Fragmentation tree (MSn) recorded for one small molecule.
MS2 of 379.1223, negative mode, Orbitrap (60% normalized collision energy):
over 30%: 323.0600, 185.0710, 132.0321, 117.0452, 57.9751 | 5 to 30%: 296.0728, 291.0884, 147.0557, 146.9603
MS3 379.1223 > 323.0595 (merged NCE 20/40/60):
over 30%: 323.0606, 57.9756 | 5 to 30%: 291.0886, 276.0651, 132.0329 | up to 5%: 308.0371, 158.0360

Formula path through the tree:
C20H19N4O2S- -(C4H8)-> C16H11N4O2S-
Q: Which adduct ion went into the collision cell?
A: [M-H]-
Q: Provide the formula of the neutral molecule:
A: C20H20N4O2S
Q: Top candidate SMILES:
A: COc1ccc(N(C)c2nnc(-c3ccc(NC(=O)C4CC4)cc3)s2)cc1
